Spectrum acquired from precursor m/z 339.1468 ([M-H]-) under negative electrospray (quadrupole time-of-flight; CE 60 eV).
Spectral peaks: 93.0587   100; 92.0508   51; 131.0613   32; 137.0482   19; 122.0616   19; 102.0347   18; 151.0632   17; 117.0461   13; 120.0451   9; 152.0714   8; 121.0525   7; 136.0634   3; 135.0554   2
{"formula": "C18H20N4O3", "smiles": "COC(=O)c1c(C)[nH]c(C(=O)NCc2nc3ccccc3n2C)c1C"}
